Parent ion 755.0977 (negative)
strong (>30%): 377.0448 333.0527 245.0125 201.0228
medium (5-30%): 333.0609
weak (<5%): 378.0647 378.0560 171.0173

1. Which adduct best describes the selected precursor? [2M-H]-
2. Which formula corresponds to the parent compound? C16H14N2O7S
3. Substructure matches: carboxylic acid, phenol, methoxy, aniline nitrogen, nitrile, sulfonamide, benzene ring
4. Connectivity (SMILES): COc1cc(S(=O)(=O)Nc2cc(C#N)ccc2O)cc(C(=O)O)c1OC
5. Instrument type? Bruker timsTOF Pro 2
6. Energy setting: 40 eV
7. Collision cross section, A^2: 244.6
